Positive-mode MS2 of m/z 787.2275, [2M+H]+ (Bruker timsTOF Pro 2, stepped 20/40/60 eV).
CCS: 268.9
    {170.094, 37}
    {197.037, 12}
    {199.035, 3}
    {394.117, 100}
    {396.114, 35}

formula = C18H20ClN3O5
fragments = 394.117 C18H21ClN3O5+, 170.094 C7H12N3O2+
smiles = O=C1NC(=O)C2(CCN(C(=O)Cc3cc(Cl)c4c(c3)OCCCO4)CC2)N1
